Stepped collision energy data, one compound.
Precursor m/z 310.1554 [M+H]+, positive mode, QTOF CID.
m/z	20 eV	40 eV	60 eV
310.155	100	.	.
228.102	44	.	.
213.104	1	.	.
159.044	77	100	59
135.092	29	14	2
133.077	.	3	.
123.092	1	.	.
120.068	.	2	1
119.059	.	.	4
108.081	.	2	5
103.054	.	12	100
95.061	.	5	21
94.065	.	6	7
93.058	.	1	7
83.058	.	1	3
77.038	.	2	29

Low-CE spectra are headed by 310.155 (C18H20N3O2+); high-CE spectra are headed by 103.054 (C8H7+).
1. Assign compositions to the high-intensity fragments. 228.102 C14H14NO2+, 159.044 C10H7O2+, 135.092 C8H11N2+, 103.054 C8H7+, 95.061 C5H7N2+, 77.038 C6H5+
2. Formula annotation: C18H19N3O2
3. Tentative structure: c1cc(C)cc2cc(C(=O)N3CCCC3c3cnn(C)c3)oc12
